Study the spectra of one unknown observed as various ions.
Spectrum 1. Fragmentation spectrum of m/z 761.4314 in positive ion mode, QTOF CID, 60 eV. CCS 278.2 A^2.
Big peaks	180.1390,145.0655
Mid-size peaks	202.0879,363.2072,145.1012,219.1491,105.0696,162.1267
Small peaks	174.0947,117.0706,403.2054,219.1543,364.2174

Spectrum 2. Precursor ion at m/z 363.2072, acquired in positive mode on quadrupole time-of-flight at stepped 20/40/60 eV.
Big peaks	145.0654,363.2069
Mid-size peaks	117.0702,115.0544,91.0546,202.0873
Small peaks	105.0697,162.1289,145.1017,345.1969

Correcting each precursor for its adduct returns 380.2121 from 761.4314 as [2M+H]+, 380.2105 from 363.2072 as [M+H-H2O]+.
So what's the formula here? C23H28N2O3. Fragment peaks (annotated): from the [2M+H]+ precursor, 363.2072 C23H27N2O2+, 202.0879 C12H12NO2+, 180.1390 C11H18NO+, 145.1012 C11H13+, 145.0655 C10H9O+. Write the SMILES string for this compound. Cc1ccc(CC(CO)CNC(=O)CNC(=O)c2ccc3c(c2)CCC3)cc1.
